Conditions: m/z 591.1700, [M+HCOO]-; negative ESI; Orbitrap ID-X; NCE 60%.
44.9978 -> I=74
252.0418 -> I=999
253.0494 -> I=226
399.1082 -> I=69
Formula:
C27H30O12
What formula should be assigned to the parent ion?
C28H31O14-
Putative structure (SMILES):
CC1OC(Oc2ccc(-c3coc4cc(OC5OC(C)C(O)C(O)C5O)ccc4c3=O)cc2)C(O)C(O)C1O
